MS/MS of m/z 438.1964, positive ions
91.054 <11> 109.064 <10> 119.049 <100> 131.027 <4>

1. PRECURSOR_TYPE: [M+H]+
2. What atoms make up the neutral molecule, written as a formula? C23H27N5O2S
3. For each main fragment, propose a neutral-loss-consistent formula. 119.049 C8H7O+, 91.054 C7H7+
4. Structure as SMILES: c1ccc(CC)c(NC(=O)CSc2nnc(CNC(=O)c3cccc(C)c3)n2C)c1C
5. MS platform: Orbitrap ID-X
6. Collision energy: NCE 60
